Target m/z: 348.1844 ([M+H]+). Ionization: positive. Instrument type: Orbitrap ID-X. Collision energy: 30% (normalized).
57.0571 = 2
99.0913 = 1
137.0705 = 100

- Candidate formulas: C11H28Cl2FN7 (+1.1 ppm), C17H25N5OS (-2.5 ppm), C13H27F2NO7 (+4.5 ppm); 18 CHNOPSFCl formulas within 5 ppm
- Molecular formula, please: C17H25N5OS
- Which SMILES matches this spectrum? CCc1nc(CN2CCN(C(=O)c3c(C)nn(C)c3C)CC2)cs1
